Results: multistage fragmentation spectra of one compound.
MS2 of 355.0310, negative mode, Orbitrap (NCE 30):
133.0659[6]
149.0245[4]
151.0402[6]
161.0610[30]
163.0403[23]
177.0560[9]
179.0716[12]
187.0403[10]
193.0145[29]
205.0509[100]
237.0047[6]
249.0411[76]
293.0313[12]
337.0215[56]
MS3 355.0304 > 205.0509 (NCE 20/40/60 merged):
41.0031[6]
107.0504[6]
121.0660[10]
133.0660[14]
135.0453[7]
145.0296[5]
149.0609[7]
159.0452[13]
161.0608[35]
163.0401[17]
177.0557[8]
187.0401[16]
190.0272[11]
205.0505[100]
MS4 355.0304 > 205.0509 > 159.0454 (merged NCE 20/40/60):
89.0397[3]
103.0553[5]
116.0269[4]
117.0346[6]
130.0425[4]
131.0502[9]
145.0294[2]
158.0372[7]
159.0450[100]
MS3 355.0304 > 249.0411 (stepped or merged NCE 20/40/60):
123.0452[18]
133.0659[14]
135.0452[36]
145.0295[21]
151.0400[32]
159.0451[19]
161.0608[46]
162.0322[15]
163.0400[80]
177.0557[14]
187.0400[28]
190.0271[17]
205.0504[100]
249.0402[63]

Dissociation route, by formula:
C14H11O11- -(C2H2O5)-> C12H9O6-
adduct: [M-H]-
formula: C14H12O11
name: (2R)-2-[(3S)-3-carboxy-5,6,7-trihydroxy-1-oxo-3,4-dihydro-1H-2-benzopyran-4-yl]butanedioic acid
smiles: O=C(O)CC(C(=O)O)C1c2c(cc(O)c(O)c2O)C(=O)OC1C(=O)O
reported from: Phyllanthus emblica, Terminalia chebula, among others
